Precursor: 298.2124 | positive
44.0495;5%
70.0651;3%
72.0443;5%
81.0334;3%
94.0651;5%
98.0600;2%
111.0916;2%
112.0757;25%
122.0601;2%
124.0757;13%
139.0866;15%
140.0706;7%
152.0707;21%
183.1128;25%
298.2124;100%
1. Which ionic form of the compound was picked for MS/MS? [M+H]+
2. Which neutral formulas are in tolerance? C15H27N3O3 (-0.4 ppm), C8H27N9OS (-2.7 ppm), C12H28FN3O4 (-4.2 ppm); 7 CHNOPSFCl formulas within 5 ppm
3. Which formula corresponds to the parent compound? C15H27N3O3
4. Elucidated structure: CN1CCC(C(=O)NCCN2CCOCC2(C)C)CC1=O
5. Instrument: Orbitrap ID-X, MSn scans merged into one pseudo-MS2
6. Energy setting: merged NCE 15/20/40/45/60
